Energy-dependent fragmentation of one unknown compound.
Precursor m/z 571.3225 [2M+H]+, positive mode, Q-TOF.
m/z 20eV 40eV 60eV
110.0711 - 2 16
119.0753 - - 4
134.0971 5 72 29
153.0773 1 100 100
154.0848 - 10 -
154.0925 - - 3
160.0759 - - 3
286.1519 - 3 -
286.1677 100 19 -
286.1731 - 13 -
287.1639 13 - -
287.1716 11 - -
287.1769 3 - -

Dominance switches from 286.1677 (C15H20N5O+) to 153.0773 (C6H9N4O+) across the collision energy range.
Which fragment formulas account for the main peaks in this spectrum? 286.1677 C15H20N5O+; 153.0773 C6H9N4O+; 134.0971 C9H12N+; 110.0711 C5H8N3+. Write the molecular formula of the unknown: C15H19N5O. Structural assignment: c12ccccc1CN(C(=O)NCc1nncn1CC)CC2.
